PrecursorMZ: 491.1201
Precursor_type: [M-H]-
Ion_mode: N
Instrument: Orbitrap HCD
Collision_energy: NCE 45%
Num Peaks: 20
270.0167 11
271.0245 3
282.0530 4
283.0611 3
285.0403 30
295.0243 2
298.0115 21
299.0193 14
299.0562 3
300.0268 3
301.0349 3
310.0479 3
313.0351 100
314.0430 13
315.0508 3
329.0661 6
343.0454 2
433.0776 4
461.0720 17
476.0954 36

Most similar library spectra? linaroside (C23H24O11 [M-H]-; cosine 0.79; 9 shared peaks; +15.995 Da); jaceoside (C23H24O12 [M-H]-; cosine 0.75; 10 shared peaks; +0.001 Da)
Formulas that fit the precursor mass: C20H24F3N2O7P (+0.1 ppm), C18H28Cl2F6O4 (+1.0 ppm), C23H24O12 (+1.2 ppm), C22H28ClF2O6P (-1.3 ppm); 235 CHNOPSFCl formulas within 5 ppm
Neutral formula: C23H24O12
What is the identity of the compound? 3-(beta-D-Glucopyranosyloxy)-1,7-dihydroxy-2,8-dimethoxy-6-methyl-9,10-anthracenedione
Structure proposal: COc1c(OC2OC(CO)C(O)C(O)C2O)cc2c(c1O)C(=O)c1c(cc(C)c(O)c1OC)C2=O
